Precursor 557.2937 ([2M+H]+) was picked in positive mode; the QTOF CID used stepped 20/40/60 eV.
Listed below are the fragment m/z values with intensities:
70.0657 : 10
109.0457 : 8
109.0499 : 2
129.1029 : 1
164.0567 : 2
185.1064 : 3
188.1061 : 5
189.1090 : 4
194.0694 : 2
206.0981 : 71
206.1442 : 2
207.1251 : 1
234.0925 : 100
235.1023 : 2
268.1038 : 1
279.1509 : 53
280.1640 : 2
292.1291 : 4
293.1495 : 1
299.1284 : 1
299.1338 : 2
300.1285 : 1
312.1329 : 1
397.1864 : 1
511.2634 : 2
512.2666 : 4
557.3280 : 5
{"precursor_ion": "C30H39F2N4O4+", "diagnostic_ions": "70.0657 = pyrrolinium (proline/pyrrolidine immonium)", "formula": "C15H19FN2O2", "groups": "amide, benzene ring, pyrrolidine, aryl fluoride", "smiles": "CN(C)C(=O)C1CCCN1C(=O)Cc1ccccc1F"}
